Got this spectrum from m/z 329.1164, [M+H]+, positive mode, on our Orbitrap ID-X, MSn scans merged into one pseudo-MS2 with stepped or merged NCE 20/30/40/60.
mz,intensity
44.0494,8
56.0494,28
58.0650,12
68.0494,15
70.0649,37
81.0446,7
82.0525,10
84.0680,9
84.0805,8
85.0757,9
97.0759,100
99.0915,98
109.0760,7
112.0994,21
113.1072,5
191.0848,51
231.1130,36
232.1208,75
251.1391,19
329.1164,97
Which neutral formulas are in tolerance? C14H20N2O5S (-0.5 ppm), C9H19Cl2FN8 (-0.8 ppm), C15H21FN2OS2 (+3.6 ppm); 35 CHNOPSFCl formulas within 5 ppm
Which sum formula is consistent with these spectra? C14H20N2O5S
What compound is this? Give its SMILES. CS(=O)(=O)N1CCN(CCOc2cccc(C(=O)O)c2)CC1
